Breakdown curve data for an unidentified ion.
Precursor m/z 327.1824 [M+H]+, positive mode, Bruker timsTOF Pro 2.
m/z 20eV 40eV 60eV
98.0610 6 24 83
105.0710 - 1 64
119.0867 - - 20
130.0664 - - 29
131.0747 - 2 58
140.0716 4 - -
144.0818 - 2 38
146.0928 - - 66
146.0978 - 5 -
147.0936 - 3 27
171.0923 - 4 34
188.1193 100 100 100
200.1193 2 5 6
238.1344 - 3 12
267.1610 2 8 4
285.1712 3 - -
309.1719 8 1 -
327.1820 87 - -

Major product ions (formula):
238.1344 C15H16N3+; 188.1193 C11H14N3+; 171.0923 C11H11N2+; 105.0710 C8H9+; 98.0610 C5H8NO+
Top-ranked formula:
C18H22N4O2
Identify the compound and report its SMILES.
CC(=O)N1CCC(C(=O)Nc2cc(-c3cc(C)cc(C)c3)n[nH]2)C1
